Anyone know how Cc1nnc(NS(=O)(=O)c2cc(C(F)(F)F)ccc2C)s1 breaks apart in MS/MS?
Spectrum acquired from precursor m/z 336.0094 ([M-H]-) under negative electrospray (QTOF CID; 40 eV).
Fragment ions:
<peaks>
    (103.969, 2)
    (159.043, 25) C8H6F3-
    (175.038, 2)
    (199.050, 7)
    (223.005, 10) C8H6F3O2S-
    (263.011, 100)
</peaks>
